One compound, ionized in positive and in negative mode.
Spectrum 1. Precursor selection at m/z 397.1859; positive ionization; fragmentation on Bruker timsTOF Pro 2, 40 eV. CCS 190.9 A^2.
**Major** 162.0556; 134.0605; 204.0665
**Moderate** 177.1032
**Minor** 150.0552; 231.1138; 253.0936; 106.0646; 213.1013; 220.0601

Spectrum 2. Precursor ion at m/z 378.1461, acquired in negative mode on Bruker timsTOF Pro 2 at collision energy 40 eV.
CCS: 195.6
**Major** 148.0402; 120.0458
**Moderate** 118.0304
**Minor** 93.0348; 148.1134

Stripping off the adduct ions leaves 379.1521 from 397.1859 as [M+NH4]+; 379.1534 from 378.1461 as [M-H]-.
Question: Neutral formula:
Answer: C21H21N3O4
Question: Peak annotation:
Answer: from the [M+NH4]+ precursor, 204.0665 C11H10NO3+, 177.1032 C10H13N2O+, 162.0556 C9H8NO2+, 150.0552 C8H8NO2+, 134.0605 C8H8NO+
Question: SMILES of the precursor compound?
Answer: O=C(CCN1C(=O)COc2ccccc21)Nc1cccc(N2CCCC2=O)c1
